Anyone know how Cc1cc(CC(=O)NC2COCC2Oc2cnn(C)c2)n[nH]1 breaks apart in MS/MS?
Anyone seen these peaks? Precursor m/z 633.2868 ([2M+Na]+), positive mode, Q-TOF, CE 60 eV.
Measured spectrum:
118.0514 [2] 188.0800 [4] 328.1389 [100]
